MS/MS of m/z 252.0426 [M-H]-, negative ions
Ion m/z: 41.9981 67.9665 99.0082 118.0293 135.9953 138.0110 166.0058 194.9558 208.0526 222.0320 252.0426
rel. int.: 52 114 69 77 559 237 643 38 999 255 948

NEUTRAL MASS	253.0506
FORMULA	C12H12ClNO3
SMILES	O=C(O)C1CC(=O)N(Cc2ccc(Cl)cc2)C1
INSTRUMENT	Orbitrap ID-X
COLLISION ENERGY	NCE 30%
